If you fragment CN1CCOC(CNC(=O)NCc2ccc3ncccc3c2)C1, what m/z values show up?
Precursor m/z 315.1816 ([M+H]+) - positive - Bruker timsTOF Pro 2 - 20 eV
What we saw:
112.0779   2.0%,
114.0922   4.4%,
131.1184   18.9%,
142.0653   4.5%,
157.0979   100.0%,
159.0923   43.6%,
185.0713   4.9%,
315.1823   21.2%
